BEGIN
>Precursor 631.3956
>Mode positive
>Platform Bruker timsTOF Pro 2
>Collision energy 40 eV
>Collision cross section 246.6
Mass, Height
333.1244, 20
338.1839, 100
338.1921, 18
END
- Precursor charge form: [2M+H]+
- MONOISOTOPIC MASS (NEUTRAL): 315.1947
- What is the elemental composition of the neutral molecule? C18H25N3O2
